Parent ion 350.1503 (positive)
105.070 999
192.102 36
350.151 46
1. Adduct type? [M+H]+
2. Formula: C20H19N3O3
3. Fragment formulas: 192.102 C11H14NO2+; 105.070 C8H9+
4. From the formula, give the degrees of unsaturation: 13
5. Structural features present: ester; amide; methoxy; benzene ring
6. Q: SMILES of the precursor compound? COC(=O)CN(Cc1ccccc1C)C(=O)c1cnc2ccccc2n1
7. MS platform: Bruker timsTOF Pro 2
8. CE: 20 eV
9. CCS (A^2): 187.0
